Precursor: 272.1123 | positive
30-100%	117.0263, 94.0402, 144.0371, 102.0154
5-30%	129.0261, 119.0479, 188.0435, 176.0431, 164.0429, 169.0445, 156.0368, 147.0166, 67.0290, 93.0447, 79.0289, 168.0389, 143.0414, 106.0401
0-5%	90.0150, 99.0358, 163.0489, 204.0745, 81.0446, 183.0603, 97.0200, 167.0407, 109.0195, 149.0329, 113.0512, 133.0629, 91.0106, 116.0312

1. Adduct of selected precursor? [M+H]+
2. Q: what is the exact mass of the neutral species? 271.1045
3. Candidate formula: C11H12F3N5
4. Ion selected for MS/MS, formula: C11H13F3N5+
5. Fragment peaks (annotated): 188.0435 C7H5F3N3+, 144.0371 C5H4F2N3+, 129.0261 C5H3F2N2+, 119.0479 C6H5N3+, 94.0402 C4H4N3+
6. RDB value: 7
7. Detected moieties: pyrazole, pyrimidine, trifluoromethyl
8. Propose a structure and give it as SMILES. CC(Cn1cccn1)Nc1nccc(C(F)(F)F)n1
9. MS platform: Bruker timsTOF Pro 2
10. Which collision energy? 60 eV
11. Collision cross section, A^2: 149.4
